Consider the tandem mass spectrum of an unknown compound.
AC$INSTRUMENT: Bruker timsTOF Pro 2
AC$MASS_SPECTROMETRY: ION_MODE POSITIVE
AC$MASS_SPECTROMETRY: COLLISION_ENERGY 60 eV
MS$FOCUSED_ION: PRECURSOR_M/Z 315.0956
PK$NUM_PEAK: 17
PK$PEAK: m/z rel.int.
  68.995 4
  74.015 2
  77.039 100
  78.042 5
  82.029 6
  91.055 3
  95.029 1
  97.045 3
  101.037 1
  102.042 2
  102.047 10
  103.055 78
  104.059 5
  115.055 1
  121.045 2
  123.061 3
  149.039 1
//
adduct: [M+H]+
formula: C14H13F3N2O3
smiles: Cc1cc(C(=O)NCCc2ccc(OC(F)(F)F)cc2)on1
